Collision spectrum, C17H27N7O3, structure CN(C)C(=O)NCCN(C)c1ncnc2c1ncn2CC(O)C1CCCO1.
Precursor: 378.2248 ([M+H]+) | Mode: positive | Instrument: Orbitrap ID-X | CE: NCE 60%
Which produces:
# weak (<5%)
163.0853 [C7H9N5+] 55.0178 [C3H3O+]
# medium (5-30%)
333.1671 [C15H21N6O3+] 290.1614 [C14H20N5O2+] 150.0774 [C6H8N5+] 135.0665 [C6H7N4+] 134.0587 [C6H6N4+] 115.0865 [C5H11N2O+] 97.0647 [C6H9O+] 79.0541 [C6H7+] 72.0443 [C3H6NO+] 71.0491 [C4H7O+] 69.0698 [C5H9+] 67.0542 [C5H7+]
# strong (>30%)
219.0990 [C9H11N6O+] 176.0932 [C8H10N5+]
